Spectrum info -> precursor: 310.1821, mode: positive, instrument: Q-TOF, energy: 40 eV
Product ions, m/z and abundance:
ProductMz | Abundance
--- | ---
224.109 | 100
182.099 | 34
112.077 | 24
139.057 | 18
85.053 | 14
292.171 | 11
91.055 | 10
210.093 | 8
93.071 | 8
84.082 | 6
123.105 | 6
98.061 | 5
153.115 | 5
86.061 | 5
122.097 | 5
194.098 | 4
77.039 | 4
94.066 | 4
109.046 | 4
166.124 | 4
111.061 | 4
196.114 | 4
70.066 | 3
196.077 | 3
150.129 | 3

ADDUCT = [M+H]+
FORMULA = C17H24FNO3
SMILES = C(CN1CCOCC1C1CCCC1O)Oc1ccccc1F
NAME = 2-{4-[2-(2-fluorophenoxy)ethyl]morpholin-3-yl}cyclopentan-1-ol
